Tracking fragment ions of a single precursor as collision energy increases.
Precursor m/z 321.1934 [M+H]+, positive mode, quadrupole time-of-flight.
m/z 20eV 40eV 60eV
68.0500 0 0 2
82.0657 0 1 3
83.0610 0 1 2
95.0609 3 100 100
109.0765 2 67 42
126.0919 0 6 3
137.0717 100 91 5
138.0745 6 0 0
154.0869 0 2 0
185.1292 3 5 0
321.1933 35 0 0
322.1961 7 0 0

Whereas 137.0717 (C7H9N2O+) is the most intense fragment under gentle conditions, 95.0609 (C5H7N2+) prevails under harsh ones.
{"fragments": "137.0717 C7H9N2O+; 109.0765 C6H9N2+; 95.0609 C5H7N2+", "formula": "C16H24N4O3", "smiles": "CNC(=O)C12CCOCC1CN(C(=O)CCc1ccn(C)n1)C2", "name": "(3aR,7aR)-N-methyl-2-[3-(1-methyl-1H-pyrazol-3-yl)propanoyl]-octahydropyrano[3,4-c]pyrrole-7a-carboxamide"}
